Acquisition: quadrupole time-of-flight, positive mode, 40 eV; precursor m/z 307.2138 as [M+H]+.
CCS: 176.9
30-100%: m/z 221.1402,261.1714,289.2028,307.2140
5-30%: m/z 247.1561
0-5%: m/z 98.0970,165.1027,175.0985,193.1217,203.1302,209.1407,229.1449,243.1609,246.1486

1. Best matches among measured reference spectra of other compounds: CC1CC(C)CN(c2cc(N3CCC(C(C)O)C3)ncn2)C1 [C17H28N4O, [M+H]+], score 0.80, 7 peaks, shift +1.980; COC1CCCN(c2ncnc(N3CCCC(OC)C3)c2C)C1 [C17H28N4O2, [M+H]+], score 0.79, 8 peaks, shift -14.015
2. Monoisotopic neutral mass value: 306.2056
3. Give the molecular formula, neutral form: C16H26N4O2
4. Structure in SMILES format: CC1CCN(c2cc(N3CCC(C)C(O)C3)ncn2)CC1O
